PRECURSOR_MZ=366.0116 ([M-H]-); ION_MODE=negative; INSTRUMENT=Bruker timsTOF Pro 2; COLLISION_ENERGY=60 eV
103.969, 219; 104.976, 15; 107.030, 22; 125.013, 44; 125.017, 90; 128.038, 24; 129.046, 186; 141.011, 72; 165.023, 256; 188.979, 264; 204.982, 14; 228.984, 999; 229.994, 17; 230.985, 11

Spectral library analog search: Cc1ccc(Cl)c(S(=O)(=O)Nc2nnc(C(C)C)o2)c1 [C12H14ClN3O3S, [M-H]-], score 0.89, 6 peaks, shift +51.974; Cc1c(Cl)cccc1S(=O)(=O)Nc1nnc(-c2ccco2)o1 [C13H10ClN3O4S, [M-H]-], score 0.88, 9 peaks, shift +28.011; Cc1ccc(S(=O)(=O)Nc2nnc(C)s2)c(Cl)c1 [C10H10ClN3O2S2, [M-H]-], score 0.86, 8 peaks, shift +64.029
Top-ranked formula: C15H11ClFN3O3S
2D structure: Cc1ccc(S(=O)(=O)Nc2nnc(-c3ccc(F)cc3)o2)cc1Cl
